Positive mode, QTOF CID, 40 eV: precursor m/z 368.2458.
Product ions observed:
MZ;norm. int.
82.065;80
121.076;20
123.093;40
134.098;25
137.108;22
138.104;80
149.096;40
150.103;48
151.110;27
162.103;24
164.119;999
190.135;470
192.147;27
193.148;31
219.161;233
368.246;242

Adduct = [M+H]+
Neutral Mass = 367.2372
Formula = C21H29N5O
Fragments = 219.161 C12H19N4+; 193.148 C10H17N4+; 190.135 C11H16N3+; 164.119 C9H14N3+; 150.103 C8H12N3+; 138.104 C7H12N3+; 123.093 C7H11N2+; 82.065 C5H8N+
Groups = amide, tertiary amine, benzene ring, piperazine, pyrimidine
Smiles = C(C)(C)c1nccc(N2CCN(CC(=O)Nc3ccccc3CC)CC2)n1
